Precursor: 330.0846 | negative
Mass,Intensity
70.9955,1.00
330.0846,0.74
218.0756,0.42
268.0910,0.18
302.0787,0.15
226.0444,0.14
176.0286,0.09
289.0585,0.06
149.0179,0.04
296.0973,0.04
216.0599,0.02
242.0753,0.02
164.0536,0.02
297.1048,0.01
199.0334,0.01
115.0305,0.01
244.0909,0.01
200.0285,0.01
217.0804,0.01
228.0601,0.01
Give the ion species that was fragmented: [M-H]-
Formulas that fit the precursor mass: C15H17N5S2 (-2.0 ppm), C16H20Cl2FNO (+3.9 ppm), C9H13F4N5O4 (+4.6 ppm); 34 CHNOPSFCl formulas within 5 ppm
Write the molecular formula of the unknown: C15H17N5S2
Canonical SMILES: Cc1nnsc1CNc1ncnc2sc3c(c12)CCC(C)C3
Instrument: Orbitrap ID-X, MSn scans merged into one pseudo-MS2
Which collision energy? merged NCE 20/30/40/60
